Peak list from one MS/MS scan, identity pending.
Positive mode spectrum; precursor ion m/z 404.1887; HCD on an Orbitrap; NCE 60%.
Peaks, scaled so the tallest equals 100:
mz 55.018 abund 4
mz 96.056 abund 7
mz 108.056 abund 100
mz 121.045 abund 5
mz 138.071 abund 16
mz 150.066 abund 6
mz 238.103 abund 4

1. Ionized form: [M+H]+
2. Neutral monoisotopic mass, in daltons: 403.1808
3. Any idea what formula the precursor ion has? C23H23FN5O+
4. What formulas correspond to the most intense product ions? 238.103 C16H13FN+; 150.066 C7H8N3O+; 138.071 C8H9FN+; 121.045 C8H6F+; 108.056 C5H6N3+; 96.056 C4H6N3+; 55.018 C3H3O+
5. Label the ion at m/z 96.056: C4H6N3+
6. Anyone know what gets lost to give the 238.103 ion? C7H10N4O
7. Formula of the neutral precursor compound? C23H22FN5O
8. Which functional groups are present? amide; aniline nitrogen; benzene ring; indole; pyrimidine; aryl fluoride
9. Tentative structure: O=C(CCNc1ncccn1)NCC(c1ccc(F)cc1)c1c[nH]c2ccccc12
